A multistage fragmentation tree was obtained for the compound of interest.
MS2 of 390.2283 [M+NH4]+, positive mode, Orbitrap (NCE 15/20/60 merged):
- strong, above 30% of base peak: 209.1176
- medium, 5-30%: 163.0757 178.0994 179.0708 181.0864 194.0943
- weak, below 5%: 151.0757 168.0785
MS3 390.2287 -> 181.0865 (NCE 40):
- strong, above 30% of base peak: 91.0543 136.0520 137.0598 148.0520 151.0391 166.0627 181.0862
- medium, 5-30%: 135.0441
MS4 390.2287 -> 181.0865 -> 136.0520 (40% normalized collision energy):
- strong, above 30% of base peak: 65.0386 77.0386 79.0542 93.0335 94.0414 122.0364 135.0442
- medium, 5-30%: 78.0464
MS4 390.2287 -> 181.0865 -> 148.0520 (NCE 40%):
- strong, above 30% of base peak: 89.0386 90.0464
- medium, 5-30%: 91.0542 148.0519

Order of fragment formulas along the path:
C22H32NO5+ -(C12H19NO2)-> C10H13O3+ -(C2H5O)-> C8H8O2+
C22H32NO5+ -(C12H19NO2)-> C10H13O3+ -(CH5O)-> C9H8O2+
Question: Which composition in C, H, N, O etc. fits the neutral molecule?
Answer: C22H28O5
Question: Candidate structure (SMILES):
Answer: c1(OC)cc(CC(C)Oc2ccc(CC=C)cc2OC)cc(OC)c1OC
